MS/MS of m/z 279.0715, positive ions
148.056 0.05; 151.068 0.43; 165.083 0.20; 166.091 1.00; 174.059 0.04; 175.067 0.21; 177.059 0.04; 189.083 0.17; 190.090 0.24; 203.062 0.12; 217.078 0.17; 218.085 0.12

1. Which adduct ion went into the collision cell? [M+H]+
2. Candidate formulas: C12H11FN4OS (+1.7 ppm), C7H15FO10 (-2.5 ppm), C10H18Cl2F2O2 (-3.5 ppm), C12H6N8O (-8.0 ppm); 43 CHNOPSFCl formulas within 10 ppm
3. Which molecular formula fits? C12H11FN4OS
4. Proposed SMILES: CN1CCN(C(=O)c2csnn2)c2ccc(F)cc21
5. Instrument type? Bruker timsTOF Pro 2
6. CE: 40 eV
7. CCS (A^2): 156.1
